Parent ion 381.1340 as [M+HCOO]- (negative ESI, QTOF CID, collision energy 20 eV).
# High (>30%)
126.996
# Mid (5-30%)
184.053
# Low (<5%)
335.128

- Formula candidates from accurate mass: C11H18F2N6O4 (+0.1 ppm), C16H21ClN4O2 (+1.5 ppm), C14H20N6O2S (-3.1 ppm), C12H25N4O3PS (-8.0 ppm); 62 CHNOPSFCl formulas within 10 ppm
- Write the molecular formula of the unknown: C16H21ClN4O2
- Which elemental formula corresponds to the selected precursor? C17H22ClN4O4-
- Product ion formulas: 335.128 C16H20ClN4O2-, 184.053 C9H11ClNO-, 126.996 C6H4ClO-
- Which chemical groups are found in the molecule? urea; benzene ring; imidazole; aryl chloride
- Best-matching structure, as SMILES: C(C)(CNC(=O)NC(C)Cn1ccnc1)Oc1ccccc1Cl
